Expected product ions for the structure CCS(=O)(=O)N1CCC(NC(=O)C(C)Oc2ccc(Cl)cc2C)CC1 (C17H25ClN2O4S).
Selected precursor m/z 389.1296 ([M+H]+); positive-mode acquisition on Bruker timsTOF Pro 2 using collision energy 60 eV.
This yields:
high (> 30 %): 82.066 84.081 125.016
mid (5–30 %): 89.039 105.070 122.027 141.011 169.042
CCS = 190.0
